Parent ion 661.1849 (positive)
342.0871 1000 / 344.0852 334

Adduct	[2M+Na]+
Formula	C17H18ClNO3
Instrument	Bruker timsTOF Pro 2
Collision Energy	stepped 20/40/60 eV
Ccs	249.9
